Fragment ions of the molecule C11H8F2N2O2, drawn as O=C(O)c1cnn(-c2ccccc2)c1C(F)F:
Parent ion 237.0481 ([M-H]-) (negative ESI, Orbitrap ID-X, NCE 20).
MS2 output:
50.003 → 3
117.027 → 2
146.041 → 32
153.045 → 3
173.051 → 100
193.058 → 89
237.047 → 11
